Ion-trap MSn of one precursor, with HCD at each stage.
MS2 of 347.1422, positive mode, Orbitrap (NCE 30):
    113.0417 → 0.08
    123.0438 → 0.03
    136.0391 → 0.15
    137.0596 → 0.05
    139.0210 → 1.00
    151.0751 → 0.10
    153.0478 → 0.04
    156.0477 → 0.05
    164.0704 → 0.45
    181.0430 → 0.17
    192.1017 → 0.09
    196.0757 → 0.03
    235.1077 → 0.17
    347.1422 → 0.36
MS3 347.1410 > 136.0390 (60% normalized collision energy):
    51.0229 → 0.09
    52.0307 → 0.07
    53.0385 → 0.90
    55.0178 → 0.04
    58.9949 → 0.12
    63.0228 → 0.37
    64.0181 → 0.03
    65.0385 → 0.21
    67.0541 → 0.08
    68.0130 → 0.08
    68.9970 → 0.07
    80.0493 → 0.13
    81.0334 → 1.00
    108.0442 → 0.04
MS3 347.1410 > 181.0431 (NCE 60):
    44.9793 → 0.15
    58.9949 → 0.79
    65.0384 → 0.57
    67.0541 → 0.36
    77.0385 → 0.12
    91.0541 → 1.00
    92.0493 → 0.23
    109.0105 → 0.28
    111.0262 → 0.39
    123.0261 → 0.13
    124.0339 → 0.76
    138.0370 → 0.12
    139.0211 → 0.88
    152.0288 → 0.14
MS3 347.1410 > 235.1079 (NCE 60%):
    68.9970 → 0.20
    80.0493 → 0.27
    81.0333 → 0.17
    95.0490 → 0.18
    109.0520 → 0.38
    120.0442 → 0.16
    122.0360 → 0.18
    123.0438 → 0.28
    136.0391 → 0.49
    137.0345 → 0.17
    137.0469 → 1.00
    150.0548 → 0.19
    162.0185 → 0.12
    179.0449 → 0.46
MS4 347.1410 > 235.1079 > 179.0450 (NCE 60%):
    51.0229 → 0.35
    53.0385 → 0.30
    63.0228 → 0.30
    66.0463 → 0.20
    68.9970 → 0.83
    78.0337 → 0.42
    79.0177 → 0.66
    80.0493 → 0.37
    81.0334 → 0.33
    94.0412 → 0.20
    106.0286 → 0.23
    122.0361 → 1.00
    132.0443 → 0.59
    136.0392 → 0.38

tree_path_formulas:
C18H23N2O3S+ -(C10H14O2)-> C8H9N2OS+
C18H23N2O3S+ -(C6H8S)-> C12H15N2O3+ -(C4H8)-> C8H7N2O3+
By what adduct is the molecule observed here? [M+H]+. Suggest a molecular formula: C18H22N2O3S. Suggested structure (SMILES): CCOc1ccc(C=NNC(=O)c2csc(C)c2C)c(OCC)c1.
